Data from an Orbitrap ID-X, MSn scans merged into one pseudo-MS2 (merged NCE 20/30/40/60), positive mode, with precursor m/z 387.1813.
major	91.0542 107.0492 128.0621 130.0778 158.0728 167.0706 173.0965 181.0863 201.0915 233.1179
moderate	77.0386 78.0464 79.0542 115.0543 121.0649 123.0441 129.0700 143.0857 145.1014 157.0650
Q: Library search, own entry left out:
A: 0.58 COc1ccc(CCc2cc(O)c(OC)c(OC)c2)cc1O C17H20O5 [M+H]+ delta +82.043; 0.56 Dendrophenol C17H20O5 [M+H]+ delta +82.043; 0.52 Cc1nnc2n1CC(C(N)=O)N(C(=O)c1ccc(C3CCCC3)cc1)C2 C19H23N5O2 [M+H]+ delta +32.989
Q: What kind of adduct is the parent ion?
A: [M+H-H2O]+
Q: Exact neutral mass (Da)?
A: 404.1835
Q: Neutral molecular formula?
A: C22H28O7
Q: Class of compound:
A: Tetrahydrofuran lignans
Q: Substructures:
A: phenol; methoxy; benzene ring
Q: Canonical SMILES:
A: COc1cc(C2OC(c3cc(OC)c(O)c(OC)c3)C(C)C2C)cc(OC)c1O
Q: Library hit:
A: Fragransin B2
Q: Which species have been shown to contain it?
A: Licaria aurea
